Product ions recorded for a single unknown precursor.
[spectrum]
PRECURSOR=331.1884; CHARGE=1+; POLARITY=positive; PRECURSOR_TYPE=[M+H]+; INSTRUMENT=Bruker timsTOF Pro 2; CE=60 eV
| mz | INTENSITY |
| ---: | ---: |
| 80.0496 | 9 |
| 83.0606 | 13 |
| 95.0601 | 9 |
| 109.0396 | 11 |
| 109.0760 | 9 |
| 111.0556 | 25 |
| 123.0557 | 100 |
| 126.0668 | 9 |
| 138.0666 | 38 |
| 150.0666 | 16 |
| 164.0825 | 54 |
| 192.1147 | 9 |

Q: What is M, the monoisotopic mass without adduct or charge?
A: 330.1804
Q: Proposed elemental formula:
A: C16H22N6O2
Q: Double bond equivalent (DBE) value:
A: 9
Q: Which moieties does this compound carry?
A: amide, aniline nitrogen, piperidine, pyrazole
Q: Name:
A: 1,3-dimethyl-N-[1-(4-methyl-3-oxo-3,4-dihydropyrazin-2-yl)piperidin-3-yl]-1H-pyrazole-5-carboxamide
Q: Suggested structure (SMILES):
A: Cc1cc(C(=O)NC2CCCN(c3nccn(C)c3=O)C2)n(C)n1
